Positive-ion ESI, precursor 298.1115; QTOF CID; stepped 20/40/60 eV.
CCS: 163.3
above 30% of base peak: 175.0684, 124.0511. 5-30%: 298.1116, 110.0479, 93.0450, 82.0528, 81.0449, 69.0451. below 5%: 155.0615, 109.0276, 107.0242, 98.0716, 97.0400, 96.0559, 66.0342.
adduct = [M+H]+
neutral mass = 297.1037
formula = C12H13F2N5O2
precursor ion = C12H14F2N5O2+
fragments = 175.0684 C7H9F2N2O+, 124.0511 C5H6N3O+, 98.0716 C4H8N3+, 93.0450 C5H5N2+, 82.0528 C4H6N2+, 81.0449 C4H5N2+, 69.0451 C3H5N2+
smiles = Cn1cc(NC(=O)Nc2cccc(OCC(F)F)n2)cn1
